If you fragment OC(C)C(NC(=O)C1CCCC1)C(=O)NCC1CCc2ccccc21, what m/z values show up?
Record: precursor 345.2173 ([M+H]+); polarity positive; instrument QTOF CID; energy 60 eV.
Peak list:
strong (>30%): 131.086 [C10H11+] 91.055 [C7H7+]
medium (5-30%): 129.070 [C10H9+] 115.055 [C9H7+] 116.063 [C9H8+] 69.071 [C5H9+]
weak (<5%): 74.060 [C3H8NO+] 103.054 [C8H7+] 154.085 [C8H12NO2+] 120.043
CCS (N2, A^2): 260.5
